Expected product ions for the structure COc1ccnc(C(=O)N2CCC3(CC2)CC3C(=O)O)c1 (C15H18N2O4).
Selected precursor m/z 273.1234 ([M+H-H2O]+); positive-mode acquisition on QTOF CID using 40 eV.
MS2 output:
peak 77.0374 I=10 C6H5+ | peak 93.0199 I=10 C5H3NO+ | peak 93.0560 I=6 | peak 103.0537 I=6 C8H7+ | peak 108.0449 I=100 C6H6NO+ | peak 165.0650 I=3 C8H9N2O2+
